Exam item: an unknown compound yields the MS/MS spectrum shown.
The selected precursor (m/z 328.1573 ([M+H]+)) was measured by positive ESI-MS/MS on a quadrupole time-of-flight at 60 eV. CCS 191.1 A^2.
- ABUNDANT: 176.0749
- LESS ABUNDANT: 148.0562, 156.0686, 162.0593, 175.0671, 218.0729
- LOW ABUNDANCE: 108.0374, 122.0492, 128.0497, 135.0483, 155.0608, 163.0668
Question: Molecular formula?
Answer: C17H18FN5O
Question: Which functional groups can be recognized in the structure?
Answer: urea, benzene ring, imidazole, aryl fluoride
Question: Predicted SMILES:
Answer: Cn1ccc(CNC(=O)NCc2ccc(-n3ccnc3)c(F)c2)c1
